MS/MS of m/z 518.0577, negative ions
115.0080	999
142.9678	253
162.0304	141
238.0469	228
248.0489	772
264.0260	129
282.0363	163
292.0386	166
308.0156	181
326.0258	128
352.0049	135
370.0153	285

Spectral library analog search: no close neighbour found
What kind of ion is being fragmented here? [M-H]-
Q: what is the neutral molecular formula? C16H21N7O7S3
What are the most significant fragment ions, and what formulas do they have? 115.0080 C2H3N4S-
Structure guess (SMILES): COC1(NC(=O)CSCC(N)C(=O)O)C(=O)N2C(C(=O)O)=C(CSc3nnnn3C)CSC21
Identify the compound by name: Cefminox
Instrument: Orbitrap ID-X
Which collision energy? merged NCE 15/20/60
